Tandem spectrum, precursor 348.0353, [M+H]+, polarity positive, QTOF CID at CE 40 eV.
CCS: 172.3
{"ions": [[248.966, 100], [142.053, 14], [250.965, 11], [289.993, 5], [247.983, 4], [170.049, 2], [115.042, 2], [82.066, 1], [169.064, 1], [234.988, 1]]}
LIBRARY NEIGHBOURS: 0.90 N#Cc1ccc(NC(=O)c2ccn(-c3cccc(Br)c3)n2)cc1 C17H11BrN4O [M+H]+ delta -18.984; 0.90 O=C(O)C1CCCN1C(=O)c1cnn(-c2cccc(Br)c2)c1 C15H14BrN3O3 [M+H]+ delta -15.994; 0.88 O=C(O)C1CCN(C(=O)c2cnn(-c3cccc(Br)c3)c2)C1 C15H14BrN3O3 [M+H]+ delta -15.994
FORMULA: C15H14BrN3O2
GROUPS: amide, benzene ring, pyrazole, aryl bromide
SMILES: O=C(c1ccn(-c2cccc(Br)c2)n1)N1CCC12COC2
